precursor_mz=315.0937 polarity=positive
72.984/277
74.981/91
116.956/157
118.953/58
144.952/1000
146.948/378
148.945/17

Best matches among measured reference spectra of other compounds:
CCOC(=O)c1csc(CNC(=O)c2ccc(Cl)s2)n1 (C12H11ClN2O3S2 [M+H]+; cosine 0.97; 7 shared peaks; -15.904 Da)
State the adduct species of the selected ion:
[M+H]+
Possible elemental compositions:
C14H19ClN2O2S (+2.7 ppm), C10H19ClN2O7 (-5.3 ppm), C11H17ClF2N2O4 (+6.2 ppm), C15H11F5N2 (+7.0 ppm); 66 CHNOPSFCl formulas within 10 ppm
Provide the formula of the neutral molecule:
C14H19ClN2O2S
Does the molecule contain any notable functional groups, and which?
amide, alcohol, tertiary amine, piperazine, thiophene, aryl chloride
Structure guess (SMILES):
O=C(c1ccc(Cl)s1)N1CCN(C2CCCC2O)CC1
Instrument:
Bruker timsTOF Pro 2
Collision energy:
60 eV
Collision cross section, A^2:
175.0
